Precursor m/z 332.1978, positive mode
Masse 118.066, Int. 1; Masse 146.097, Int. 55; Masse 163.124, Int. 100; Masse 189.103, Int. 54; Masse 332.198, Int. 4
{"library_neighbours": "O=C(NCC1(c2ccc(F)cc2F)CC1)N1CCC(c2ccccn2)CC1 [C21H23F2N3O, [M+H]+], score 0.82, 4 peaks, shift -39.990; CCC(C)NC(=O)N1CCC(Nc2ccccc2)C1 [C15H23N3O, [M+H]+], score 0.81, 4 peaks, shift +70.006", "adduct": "[M+H]+", "formula": "C18H25N3O3", "smiles": "O=C(NC1CCC(C(=O)O)CC1)NC(c1ccccn1)C1CCC1", "instrument": "Bruker timsTOF Pro 2", "collision_energy": "20 eV", "ccs": "186.2"}
